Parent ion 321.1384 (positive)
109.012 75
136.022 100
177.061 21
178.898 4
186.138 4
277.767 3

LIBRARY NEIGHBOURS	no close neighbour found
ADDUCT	[M+H]+
NEUTRAL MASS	320.1307
FORMULA	C15H20N4O2S
NAME	2-{1-[1-methyl-4-(2-methyl-1,3-thiazol-4-yl)-1H-pyrrol-2-yl]-N-propylformamido}acetamide
SMILES	CCCN(CC(N)=O)C(=O)c1cc(-c2csc(C)n2)cn1C
INSTRUMENT	Bruker timsTOF Pro 2
COLLISION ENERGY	60 eV
CCS	168.2
